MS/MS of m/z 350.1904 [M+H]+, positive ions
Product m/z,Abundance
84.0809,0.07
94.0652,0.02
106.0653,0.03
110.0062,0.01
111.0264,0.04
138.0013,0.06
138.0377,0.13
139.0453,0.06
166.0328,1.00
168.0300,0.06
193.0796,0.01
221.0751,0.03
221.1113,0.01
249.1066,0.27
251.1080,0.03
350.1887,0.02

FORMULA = C18H27N3O2S
FRAGMENTS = 249.1066 C13H17N2OS+, 166.0328 C8H8NOS+, 138.0377 C7H8NS+, 138.0013 C6H4NOS+, 84.0809 C5H10N+
DIAGNOSTIC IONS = 84.0809 = tetrahydropyridinium (piperidine type)
RDBE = 7
SMILES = CCSc1cc(C(=O)N2CCCCC2C(=O)NC(C)(C)C)ccn1
INSTRUMENT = Bruker timsTOF Pro 2
COLLISION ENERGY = 40 eV
CCS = 189.4
